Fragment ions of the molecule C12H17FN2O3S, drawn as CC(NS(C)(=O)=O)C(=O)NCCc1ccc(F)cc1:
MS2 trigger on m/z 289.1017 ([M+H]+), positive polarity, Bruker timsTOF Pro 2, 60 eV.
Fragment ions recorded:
m/z 123.0611 I 29
m/z 121.0457 I 2
m/z 103.0547 I 100
m/z 102.0462 I 8
m/z 101.0389 I 4
m/z 97.0454 I 5
m/z 95.0293 I 3
m/z 78.9852 I 4
m/z 77.0389 I 34
CCS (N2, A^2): 161.7
